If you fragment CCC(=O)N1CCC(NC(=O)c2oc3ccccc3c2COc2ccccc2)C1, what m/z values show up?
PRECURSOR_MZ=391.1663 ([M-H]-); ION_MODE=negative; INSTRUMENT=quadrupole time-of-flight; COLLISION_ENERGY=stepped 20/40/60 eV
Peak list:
intense (above 30% of base peak): [93.035 [C6H5O-]	223.077 [C15H11O2-]	297.125 [C17H17N2O3-]]
moderate (5-30%): [117.034 [C8H5O-]	195.082 [C14H11O-]	269.130 [C16H17N2O2-]	391.167 [C23H23N2O4-]]
faint (below 5%): [147.045 [C9H7O2-]]
